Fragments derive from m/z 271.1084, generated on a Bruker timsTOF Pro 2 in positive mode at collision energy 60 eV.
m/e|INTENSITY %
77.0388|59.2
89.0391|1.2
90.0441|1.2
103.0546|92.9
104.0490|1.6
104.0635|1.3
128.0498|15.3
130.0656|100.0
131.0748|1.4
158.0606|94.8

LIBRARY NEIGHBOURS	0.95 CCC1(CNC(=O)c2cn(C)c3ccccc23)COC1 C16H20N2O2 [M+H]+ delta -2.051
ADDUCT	[M+H-NH3]+
CANDIDATE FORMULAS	C8H17N9OS (0.0 ppm), C15H17N3O3 (+2.4 ppm), C10H17F4N3O2 (+6.9 ppm); 27 CHNOPSFCl formulas within 10 ppm
FORMULA	C15H17N3O3
FRAGMENTS	158.0606 C10H8NO+; 130.0656 C9H8N+; 128.0498 C9H6N+; 77.0388 C6H5+
DIAGNOSTIC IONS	130.0656 = indolylmethyl (quinolinium), 77.0388 = phenyl
NAME	4-(1-methyl-1H-indole-3-carbonyl)morpholine-3-carboxamide
SMILES	Cn1cc(C(=O)N2CCOCC2C(N)=O)c2ccccc21
